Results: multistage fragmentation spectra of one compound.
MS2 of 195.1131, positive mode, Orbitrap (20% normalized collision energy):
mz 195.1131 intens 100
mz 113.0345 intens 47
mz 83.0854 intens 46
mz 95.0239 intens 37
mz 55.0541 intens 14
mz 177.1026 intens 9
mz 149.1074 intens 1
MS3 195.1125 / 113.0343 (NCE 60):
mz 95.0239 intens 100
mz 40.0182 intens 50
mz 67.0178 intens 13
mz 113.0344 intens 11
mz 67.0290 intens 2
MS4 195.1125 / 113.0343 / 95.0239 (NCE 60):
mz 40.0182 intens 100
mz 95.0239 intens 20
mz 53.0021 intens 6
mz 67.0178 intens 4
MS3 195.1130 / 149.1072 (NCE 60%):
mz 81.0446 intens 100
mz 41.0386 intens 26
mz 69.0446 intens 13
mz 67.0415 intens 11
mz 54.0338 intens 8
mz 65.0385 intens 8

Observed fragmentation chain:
C10H15N2O2+, minus C6H10 gives C4H5N2O2+, minus H2O gives C4H3N2O+
C10H15N2O2+, minus CH2O2 gives C9H13N2+
Precursor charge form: [M+H]+
What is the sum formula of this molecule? C10H14N2O2
Output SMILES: O=C(O)c1ccn(C2CCCCC2)n1
